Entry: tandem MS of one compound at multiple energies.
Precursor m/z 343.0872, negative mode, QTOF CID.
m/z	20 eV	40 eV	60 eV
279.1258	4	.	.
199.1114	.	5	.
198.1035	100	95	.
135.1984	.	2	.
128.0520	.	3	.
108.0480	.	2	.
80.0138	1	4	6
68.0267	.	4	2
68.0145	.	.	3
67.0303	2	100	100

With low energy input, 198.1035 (C12H12N3-) is the prominent product ion; with high energy input, 67.0303 (C3H3N2-) is.
Which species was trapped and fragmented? [M-H]-. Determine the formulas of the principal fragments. 198.1035 C12H12N3-, 67.0303 C3H3N2-. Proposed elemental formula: C16H16N4O3S. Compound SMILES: S(=O)(=O)(Cc1ccon1)N1CC(n2ccnc2)Cc2ccccc21.
